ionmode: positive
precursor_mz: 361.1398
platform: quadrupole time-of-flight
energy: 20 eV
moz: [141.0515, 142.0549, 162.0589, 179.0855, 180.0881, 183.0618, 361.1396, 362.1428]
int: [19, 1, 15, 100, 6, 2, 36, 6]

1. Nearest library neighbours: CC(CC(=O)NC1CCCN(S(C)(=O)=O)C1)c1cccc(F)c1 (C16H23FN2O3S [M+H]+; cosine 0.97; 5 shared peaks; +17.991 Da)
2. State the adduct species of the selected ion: [M+H]+
3. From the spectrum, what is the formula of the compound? C16H22F2N2O3S
4. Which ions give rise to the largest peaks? 162.0589 C6H12NO2S+, 141.0515 C8H7F2+
5. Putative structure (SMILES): CC(CC(=O)NC1CCCN(S(C)(=O)=O)C1)c1ccc(F)cc1F
